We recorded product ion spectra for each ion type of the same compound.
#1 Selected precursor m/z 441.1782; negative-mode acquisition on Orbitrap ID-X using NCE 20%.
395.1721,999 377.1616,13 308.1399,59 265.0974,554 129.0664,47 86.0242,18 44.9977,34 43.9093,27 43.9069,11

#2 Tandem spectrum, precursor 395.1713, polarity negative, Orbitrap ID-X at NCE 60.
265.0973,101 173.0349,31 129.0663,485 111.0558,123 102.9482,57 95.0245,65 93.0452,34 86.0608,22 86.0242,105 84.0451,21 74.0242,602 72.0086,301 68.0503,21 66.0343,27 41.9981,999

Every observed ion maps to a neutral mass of 396.1800 from 441.1782 as [M+HCOO]-; 396.1786 from 395.1713 as [M-H]-.
{"formula": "C21H24N4O4", "fragments": "from the [M+HCOO]- precursor, 395.1721 C21H23N4O4-; 308.1399 C18H18N3O2-; 265.0974 C16H13N2O2-; 129.0664 C5H9N2O2-", "smiles": "Cc1ccc(C(=O)Nc2cccc(CNC(=O)N3CCOC(C(N)=O)C3)c2)cc1"}
